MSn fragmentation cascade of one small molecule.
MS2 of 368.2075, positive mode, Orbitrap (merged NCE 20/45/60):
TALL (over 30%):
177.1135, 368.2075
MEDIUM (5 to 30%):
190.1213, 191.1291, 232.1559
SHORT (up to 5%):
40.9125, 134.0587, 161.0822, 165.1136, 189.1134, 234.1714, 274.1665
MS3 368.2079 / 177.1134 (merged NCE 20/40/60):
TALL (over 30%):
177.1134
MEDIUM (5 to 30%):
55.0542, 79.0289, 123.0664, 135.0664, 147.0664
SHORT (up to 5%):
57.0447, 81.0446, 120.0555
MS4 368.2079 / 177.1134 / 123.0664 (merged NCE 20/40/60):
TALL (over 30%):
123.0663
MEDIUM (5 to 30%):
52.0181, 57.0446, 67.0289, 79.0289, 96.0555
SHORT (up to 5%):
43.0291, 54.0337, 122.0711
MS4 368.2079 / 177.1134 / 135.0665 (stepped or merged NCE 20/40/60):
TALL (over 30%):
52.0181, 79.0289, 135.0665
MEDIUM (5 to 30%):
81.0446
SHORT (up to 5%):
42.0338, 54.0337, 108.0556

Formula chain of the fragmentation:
C20H26N5O2+, minus C11H13NO2 gives C9H13N4+, minus C4H6 gives C5H7N4+
C20H26N5O2+, minus C11H13NO2 gives C9H13N4+, minus C3H6 gives C6H7N4+
1. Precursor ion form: [M+H]+
2. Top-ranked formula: C20H25N5O2
3. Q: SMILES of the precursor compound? CCC1CN2C=NC(N3CCN(C(=O)COc4ccccc4)CC3)=CC2=N1
4. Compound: 1-(4-{2-ETHYL-2H,3H-IMIDAZO[1,2-C]PYRIMIDIN-7-YL}PIPERAZIN-1-YL)-2-PHENOXYETHAN-1-ONE
